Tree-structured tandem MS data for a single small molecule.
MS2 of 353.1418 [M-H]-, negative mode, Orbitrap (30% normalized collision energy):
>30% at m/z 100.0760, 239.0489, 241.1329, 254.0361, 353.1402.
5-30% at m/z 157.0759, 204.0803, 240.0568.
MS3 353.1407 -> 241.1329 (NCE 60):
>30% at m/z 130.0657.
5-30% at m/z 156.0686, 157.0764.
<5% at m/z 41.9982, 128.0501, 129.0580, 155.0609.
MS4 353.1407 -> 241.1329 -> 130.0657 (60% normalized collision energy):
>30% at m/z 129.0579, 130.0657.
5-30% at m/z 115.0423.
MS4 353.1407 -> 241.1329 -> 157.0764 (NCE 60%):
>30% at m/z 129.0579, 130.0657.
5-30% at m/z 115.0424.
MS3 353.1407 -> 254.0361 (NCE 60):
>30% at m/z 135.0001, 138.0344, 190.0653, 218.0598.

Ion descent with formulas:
C21H22ClN2O- -(C6H5Cl)-> C15H17N2O- -(C6H9NO)-> C9H8N-
C21H22ClN2O- -(C6H5Cl)-> C15H17N2O- -(C5H8O)-> C10H9N2-
Q: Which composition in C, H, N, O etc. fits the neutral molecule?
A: C21H23ClN2O
Q: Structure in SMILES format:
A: CC(C)CC(=O)NCC(c1ccccc1Cl)c1c[nH]c2ccccc12
